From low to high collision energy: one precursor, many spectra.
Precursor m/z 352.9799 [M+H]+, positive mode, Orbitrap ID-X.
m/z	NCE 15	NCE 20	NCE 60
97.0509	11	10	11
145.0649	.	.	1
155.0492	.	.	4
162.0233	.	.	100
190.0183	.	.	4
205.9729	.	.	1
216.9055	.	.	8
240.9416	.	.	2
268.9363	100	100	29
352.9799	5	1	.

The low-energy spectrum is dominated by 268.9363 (C11H7BrClO+), the high-energy spectrum by 162.0233 (C10H7Cl+).
{"fragments": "268.9363 C11H7BrClO+, 162.0233 C10H7Cl+, 97.0509 C3H5N4+", "formula": "C13H10BrClN4O", "name": "N-{[5-(4-bromo-2-chlorophenyl)furan-2-yl]methyl}-1H-1,2,4-triazol-3-amine", "smiles": "Clc1cc(Br)ccc1-c1ccc(CNc2ncn[nH]2)o1"}
